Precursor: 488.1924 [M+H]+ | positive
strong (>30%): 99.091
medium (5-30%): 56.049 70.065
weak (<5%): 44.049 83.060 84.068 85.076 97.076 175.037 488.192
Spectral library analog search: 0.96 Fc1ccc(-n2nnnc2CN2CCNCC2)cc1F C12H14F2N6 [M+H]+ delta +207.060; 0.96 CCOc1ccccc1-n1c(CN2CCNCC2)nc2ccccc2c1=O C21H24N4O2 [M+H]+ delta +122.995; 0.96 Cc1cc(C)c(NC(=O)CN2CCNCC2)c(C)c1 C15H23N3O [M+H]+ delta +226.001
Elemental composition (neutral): C24H24F3N5O3
Deduce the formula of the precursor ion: C24H25F3N5O3+
Suggested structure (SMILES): Cc1cc(-c2nc(CN3CCNCC3)no2)cc2c1C(=O)N(Cc1ccc(OC(F)(F)F)cc1)C2
Instrument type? Orbitrap ID-X
CE: stepped or merged NCE 20/30/60
